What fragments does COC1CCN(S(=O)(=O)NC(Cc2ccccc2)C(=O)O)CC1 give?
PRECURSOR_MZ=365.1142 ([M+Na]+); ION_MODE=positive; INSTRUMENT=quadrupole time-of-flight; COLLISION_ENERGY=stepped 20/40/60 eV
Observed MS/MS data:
67.054=5 C5H7+
70.065=4 C4H8N+
84.083=5 C5H10N+
105.071=4 C8H9+
116.110=13 C6H14NO+
138.089=100 C6H13NNaO+
142.064=96 C8H9NNa+
149.075=4 C5H13N2OS+
184.020=6
222.018=20
222.026=5
250.010=9
250.019=4 C11H8NO4S+
365.120=23 C15H22N2NaO5S+
CCS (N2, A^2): 183.3
